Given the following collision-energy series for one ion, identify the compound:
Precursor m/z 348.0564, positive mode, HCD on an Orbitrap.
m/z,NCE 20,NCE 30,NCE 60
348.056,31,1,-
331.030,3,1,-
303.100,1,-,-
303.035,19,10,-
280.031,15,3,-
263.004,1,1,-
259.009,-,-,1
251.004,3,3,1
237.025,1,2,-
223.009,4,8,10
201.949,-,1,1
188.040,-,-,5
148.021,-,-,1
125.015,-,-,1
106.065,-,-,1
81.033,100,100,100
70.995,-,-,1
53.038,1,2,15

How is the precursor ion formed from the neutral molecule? [M+H]+. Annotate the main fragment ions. 280.031 C12H11ClN3OS+, 223.009 C10H8ClN2S+, 81.033 C5H5O+, 53.038 C4H5+. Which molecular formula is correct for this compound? C16H14ClN3O2S. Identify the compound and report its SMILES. O=C(Cc1csc(Nc2cccc(Cl)c2)n1)NCc1ccco1.
